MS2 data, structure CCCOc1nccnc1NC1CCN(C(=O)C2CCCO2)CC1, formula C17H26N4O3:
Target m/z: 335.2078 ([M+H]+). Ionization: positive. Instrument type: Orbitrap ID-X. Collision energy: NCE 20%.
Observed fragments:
71.0490 13
84.0806 28
128.0705 5
154.0974 2
166.0975 3
182.1177 28
195.1243 3
237.1713 6
252.1347 2
293.1616 29
335.2081 100
